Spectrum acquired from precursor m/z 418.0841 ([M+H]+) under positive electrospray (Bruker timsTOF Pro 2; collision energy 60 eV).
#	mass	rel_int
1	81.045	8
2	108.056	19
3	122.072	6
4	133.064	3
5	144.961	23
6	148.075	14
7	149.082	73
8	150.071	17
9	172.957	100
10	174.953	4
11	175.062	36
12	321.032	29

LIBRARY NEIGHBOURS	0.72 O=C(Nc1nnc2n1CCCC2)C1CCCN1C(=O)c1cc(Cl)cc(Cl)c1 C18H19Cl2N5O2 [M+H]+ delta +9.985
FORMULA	C19H17Cl2N5O2
PRECURSOR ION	C19H18Cl2N5O2+
SMILES	Cc1nc2ccc(NC(=O)C3CCCN3C(=O)c3ccc(Cl)c(Cl)c3)cn2n1
